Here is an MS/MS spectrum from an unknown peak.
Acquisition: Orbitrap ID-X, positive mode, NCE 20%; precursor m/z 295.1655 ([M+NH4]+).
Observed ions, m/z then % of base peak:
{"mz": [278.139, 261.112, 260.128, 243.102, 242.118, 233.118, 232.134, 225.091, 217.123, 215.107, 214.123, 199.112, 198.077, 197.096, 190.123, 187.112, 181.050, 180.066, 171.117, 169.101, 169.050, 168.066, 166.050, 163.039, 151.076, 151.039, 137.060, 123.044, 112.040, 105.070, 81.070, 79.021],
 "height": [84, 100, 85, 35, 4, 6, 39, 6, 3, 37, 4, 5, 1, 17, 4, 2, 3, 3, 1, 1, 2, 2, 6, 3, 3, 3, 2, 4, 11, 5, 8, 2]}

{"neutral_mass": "277.1314", "precursor_ion": "C15H23N2O4+", "fragments": "278.139 C15H20NO4+; 261.112 C15H17O4+; 260.128 C15H18NO3+; 232.134 C14H18NO2+; 215.107 C14H15O2+", "neutral_losses": "H3N (ammonia from the adduct) to 278.139", "formula": "C15H19NO4", "rdbe": "7", "class": "Lipids and lipid-like molecules > Prenol lipids > Terpene lactones", "groups": "lactone; amide; ketone", "name": "Pinthunamide", "smiles": "C1C2CCC3(C)OC(=O)C2(CC(=O)C=C(C)C(N)=O)C13"}
